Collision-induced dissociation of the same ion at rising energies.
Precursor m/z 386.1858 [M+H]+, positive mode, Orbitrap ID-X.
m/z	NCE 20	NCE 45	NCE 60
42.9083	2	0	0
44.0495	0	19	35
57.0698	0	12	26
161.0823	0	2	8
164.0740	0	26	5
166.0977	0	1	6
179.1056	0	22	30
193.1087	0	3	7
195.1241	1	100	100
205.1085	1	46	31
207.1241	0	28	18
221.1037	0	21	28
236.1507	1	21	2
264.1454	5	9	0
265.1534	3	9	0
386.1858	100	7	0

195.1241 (C9H15N4O+) becomes the base peak at high energy, while 386.1858 (C16H28N5O4S+) holds that role at low energy.
1. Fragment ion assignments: 236.1507 C11H18N5O+; 221.1037 C10H13N4O2+; 207.1241 C10H15N4O+; 205.1085 C10H13N4O+; 195.1241 C9H15N4O+; 164.0740 C6H14NO2S+; 57.0698 C4H9+; 44.0495 C2H6N+
2. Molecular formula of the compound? C16H27N5O4S
3. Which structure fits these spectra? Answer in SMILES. CCCCS(=O)(=O)N(C)CC(=O)NCc1nccc(N2CCOCC2)n1
